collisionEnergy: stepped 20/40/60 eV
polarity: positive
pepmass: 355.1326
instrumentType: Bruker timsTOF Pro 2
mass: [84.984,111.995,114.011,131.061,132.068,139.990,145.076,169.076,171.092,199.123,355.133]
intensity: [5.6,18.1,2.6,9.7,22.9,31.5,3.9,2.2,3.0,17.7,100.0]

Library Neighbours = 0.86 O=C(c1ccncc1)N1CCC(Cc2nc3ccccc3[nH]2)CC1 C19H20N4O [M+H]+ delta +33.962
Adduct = [M+H]+
Neutral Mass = 354.1247
Candidate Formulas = C19H19ClN4O (+1.7 ppm), C10H20F5N4O2P (+2.6 ppm), C9H22F4N6S2 (-8.5 ppm); 92 CHNOPSFCl formulas within 10 ppm
Formula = C19H19ClN4O
Smiles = c1cncc(Cl)c1C(=O)N1CCC(Cc2nc3ccccc3[nH]2)CC1
